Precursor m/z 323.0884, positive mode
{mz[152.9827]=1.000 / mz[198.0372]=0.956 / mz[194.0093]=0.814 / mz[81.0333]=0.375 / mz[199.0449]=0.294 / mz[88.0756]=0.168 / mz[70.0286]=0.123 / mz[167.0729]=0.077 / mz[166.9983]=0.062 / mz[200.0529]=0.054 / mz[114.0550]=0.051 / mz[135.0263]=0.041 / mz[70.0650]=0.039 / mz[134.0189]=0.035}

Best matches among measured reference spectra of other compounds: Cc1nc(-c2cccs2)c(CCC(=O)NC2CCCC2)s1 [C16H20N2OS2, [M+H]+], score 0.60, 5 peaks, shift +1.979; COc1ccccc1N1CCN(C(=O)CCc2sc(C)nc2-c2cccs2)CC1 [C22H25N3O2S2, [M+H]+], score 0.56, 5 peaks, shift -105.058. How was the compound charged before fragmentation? [M+H]+. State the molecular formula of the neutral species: C15H18N2O2S2. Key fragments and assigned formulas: 194.0093 C9H8NS2+; 114.0550 C5H8NO2+; 88.0756 C4H10NO+; 81.0333 C5H5O+; 70.0650 C4H8N+; 70.0286 C3H4NO+. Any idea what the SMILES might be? Cc1nc(-c2cccs2)c(CCC(=O)N2CCOCC2)s1. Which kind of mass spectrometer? Orbitrap ID-X. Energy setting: NCE 60%.
